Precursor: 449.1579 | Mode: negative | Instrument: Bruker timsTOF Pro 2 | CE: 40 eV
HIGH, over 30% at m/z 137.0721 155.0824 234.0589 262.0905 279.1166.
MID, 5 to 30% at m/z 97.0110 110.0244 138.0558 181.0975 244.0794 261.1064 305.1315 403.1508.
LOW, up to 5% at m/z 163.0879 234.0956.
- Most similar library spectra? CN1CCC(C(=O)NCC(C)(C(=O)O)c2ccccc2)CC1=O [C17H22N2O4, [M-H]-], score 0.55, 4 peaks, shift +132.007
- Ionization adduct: [M+HCOO]-
- Formula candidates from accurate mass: C21H20N6O3 (0.0 ppm), C13H21F5N6O3 (+0.4 ppm), C21H28N2O2S2 (+1.2 ppm), C17H24F3N4O2P (+2.0 ppm), C15H25ClN6O5 (+5.4 ppm); 146 CHNOPSFCl formulas within 10 ppm
- What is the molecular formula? C21H28N2O2S2
- Formula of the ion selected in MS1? C22H29N2O4S2-
- Loss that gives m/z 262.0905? C8H13NO2S
- Does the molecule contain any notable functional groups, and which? amide; thiophene
- SMILES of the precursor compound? CC(Cc1cccs1)NC(=O)C1CCCC1C(=O)NC(C)Cc1cccs1
